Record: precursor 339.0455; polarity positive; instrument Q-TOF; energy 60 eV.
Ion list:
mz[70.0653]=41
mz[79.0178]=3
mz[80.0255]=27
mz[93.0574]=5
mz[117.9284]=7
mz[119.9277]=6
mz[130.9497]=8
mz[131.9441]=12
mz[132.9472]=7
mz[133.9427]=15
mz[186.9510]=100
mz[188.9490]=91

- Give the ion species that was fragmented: [M+H]+
- State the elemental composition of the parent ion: C13H16BrN4O2+
- Give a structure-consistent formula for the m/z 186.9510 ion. C5H4BrN2O+
- Neutral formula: C13H15BrN4O2
- double_bond_equivalents: 8
- Functional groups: amide; pyrrolidine; pyrazole; aryl bromide
- Proposed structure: Cc1cc(C2CCCN2C(=O)c2[nH]nc(C)c2Br)no1
